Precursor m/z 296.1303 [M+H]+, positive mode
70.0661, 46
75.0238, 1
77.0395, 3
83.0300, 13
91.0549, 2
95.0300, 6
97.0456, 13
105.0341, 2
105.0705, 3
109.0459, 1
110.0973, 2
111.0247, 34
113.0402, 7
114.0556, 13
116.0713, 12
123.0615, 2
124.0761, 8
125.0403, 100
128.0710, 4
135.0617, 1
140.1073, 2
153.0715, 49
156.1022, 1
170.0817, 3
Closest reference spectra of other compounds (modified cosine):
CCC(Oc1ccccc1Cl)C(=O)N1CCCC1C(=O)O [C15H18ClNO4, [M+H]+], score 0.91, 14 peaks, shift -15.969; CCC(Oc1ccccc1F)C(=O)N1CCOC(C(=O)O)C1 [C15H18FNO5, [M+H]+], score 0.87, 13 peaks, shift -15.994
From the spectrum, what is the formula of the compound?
C15H18FNO4
Assign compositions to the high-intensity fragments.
153.0715 C9H10FO+; 125.0403 C7H6FO+; 111.0247 C6H4FO+; 83.0300 C5H4F+; 70.0661 C4H8N+
Motif-indicating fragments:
70.0661 = pyrrolinium (proline/pyrrolidine immonium)
Sum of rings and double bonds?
7
Deduced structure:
CCC(Oc1ccccc1F)C(=O)N1CCCC1C(=O)O
Which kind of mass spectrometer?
Bruker timsTOF Pro 2
CE:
40 eV
